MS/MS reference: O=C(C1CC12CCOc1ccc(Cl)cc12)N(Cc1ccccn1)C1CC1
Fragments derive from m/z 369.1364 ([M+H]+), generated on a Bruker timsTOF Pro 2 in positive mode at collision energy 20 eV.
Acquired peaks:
major (>30%): [149.108 / 369.137 [C21H22ClN2O2+]]
moderate (5-30%): [221.038 / 193.042 [C11H10ClO+]]
minor (<5%): [185.061 [C12H9O2+] / 351.126 [C21H20ClN2O+]]
